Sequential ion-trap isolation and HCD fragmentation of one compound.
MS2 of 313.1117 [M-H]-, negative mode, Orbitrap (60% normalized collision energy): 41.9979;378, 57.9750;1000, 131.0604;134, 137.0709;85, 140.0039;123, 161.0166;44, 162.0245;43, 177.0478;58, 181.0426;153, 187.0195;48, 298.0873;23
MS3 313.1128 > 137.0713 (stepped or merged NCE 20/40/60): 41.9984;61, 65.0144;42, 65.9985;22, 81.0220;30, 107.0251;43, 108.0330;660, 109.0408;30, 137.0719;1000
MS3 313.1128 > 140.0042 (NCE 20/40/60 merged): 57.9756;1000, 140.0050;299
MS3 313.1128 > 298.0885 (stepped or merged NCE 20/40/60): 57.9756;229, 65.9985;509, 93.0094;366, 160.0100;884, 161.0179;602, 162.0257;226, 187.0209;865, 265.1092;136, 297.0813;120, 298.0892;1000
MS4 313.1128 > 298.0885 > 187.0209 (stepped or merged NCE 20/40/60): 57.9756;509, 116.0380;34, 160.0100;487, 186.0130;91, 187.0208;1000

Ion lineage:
C16H17N4OS- -(C9H8N2S)-> C7H9N2O-
C16H17N4OS- -(C11H13N2)-> C5H4N2OS-
C16H17N4OS- -(CH3)-> C15H14N4OS-
Which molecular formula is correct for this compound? C16H18N4OS
Name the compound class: Benzimidazoles
In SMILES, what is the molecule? CCCc1cc(=O)nc(SCc2nc3ccccc3n2C)[nH]1
